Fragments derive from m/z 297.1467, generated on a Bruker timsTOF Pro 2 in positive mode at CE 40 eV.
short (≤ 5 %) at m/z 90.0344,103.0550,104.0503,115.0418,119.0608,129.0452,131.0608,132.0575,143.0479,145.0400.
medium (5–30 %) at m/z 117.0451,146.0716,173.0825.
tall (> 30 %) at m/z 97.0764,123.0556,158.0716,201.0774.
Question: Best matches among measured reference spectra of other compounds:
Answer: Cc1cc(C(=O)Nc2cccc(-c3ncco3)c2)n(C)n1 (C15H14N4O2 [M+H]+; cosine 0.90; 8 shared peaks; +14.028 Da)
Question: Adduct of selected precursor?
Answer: [M+H]+
Question: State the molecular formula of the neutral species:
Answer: C15H16N6O
Question: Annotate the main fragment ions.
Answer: 158.0716 C9H8N3+, 123.0556 C6H7N2O+, 97.0764 C5H9N2+
Question: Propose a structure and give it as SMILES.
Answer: Cc1cc(C(=O)Nc2cccc(-c3ncn(C)n3)c2)n(C)n1
